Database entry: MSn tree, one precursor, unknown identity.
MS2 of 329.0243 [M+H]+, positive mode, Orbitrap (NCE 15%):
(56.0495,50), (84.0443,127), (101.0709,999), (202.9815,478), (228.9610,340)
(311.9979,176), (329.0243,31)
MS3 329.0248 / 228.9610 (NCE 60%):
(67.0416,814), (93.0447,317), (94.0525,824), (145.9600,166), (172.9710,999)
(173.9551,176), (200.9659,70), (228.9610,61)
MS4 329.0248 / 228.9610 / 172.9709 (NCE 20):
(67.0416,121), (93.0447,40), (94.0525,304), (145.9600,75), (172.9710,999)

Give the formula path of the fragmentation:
C11H14BrN4O3+, minus C4H8N2O gives C7H6BrN2O2+, minus C2O2 gives C5H6BrN2+
Anyone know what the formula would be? C11H13BrN4O3
Resolved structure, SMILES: Cn1cc(Br)cc(NC(=O)NC2(C(N)=O)CC2)c1=O
